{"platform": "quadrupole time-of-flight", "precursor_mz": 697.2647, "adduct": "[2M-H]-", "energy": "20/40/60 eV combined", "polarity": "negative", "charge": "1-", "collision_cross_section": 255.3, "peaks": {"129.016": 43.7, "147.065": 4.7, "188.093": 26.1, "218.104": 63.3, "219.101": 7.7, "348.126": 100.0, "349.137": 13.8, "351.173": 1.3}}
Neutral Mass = 349.1350
Formula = C16H17F2N5O2
Fragments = 218.104 C10H12N5O-; 129.016 C6H3F2O-
Smiles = c1(NCC(O)COc2ccc(F)c(F)c2)cc(CC)nc2ncnn12
